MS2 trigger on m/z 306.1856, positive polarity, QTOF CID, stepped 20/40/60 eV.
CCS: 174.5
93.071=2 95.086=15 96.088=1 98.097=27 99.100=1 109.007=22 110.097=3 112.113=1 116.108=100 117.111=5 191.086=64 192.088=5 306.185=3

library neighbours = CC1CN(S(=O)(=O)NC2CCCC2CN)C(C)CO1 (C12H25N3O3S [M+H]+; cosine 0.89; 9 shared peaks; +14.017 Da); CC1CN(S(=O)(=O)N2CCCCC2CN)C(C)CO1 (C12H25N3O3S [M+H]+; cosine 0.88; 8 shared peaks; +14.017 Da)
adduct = [M+H]+
candidate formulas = C11H21F2N7O (+2.5 ppm), C18H24FNO2 (-2.6 ppm), C13H27N3O3S (+3.3 ppm), C14H20FN7 (+6.2 ppm); 15 CHNOPSFCl formulas within 10 ppm
formula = C13H27N3O3S
groups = primary amine, sulfonamide, morpholine
smiles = CC1CN(S(=O)(=O)NC2CCCCC2CN)CC(C)O1
name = N-[2-(aminomethyl)cyclohexyl]-2,6-dimethylmorpholine-4-sulfonamide
